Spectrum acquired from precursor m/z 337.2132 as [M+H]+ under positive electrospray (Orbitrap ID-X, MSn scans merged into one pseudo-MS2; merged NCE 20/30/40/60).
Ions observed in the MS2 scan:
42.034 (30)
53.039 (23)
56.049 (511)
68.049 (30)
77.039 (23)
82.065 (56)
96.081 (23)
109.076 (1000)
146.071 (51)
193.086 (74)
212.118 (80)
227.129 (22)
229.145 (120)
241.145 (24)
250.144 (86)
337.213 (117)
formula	C19H24N6
fragments	229.145 C13H17N4+, 109.076 C6H9N2+, 56.049 C3H6N+
diagnostic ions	77.039 = phenyl
name	1-[(1,5-dimethyl-1H-pyrazol-4-yl)methyl]-4-(4-phenyl-4H-1,2,4-triazol-3-yl)piperidine
smiles	c1(C)c(CN2CCC(c3nncn3-c3ccccc3)CC2)cnn1C
